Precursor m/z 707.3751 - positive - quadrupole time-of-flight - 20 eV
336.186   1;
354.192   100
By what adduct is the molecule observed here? [2M+H]+. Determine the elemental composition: C19H23N5O2.
